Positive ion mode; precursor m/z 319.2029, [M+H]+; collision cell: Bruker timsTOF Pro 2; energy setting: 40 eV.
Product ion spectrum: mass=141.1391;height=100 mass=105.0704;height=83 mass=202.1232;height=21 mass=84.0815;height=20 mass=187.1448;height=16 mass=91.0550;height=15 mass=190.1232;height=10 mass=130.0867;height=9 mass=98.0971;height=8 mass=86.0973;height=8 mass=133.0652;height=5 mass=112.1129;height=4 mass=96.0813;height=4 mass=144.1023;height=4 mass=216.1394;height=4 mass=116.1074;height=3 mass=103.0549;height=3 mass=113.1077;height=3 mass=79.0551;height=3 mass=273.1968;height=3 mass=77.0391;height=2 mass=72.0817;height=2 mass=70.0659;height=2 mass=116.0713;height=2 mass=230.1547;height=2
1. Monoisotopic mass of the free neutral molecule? 318.1943
2. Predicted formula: C18H26N2O3
3. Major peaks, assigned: 202.1232 C13H16NO+, 141.1391 C8H17N2+, 105.0704 C8H9+
4. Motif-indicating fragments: 91.0550 = benzyl/tropylium
5. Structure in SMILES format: N1(C(=O)CCc2ccccc2)CCCN(C(CC)C(=O)O)CC1
6. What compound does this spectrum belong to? 2-[4-(3-phenylpropanoyl)-1,4-diazepan-1-yl]butanoic acid
